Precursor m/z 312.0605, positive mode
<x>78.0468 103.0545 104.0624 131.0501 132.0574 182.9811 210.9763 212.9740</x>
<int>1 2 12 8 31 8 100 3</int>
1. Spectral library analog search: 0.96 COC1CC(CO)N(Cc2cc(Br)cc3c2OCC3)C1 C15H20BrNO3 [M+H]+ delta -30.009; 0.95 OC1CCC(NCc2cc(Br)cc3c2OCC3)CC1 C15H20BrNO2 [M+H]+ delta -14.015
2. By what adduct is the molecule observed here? [M+H]+
3. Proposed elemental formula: C14H18BrNO2
4. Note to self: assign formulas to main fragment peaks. 210.9763 C9H8BrO+; 182.9811 C8H8Br+; 132.0574 C9H8O+; 131.0501 C9H7O+; 104.0624 C8H8+
5. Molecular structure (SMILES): C1Cc2cc(Br)cc(CNC3CCCC3O)c2O1
6. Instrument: Bruker timsTOF Pro 2
7. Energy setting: 40 eV
8. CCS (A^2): 165.5
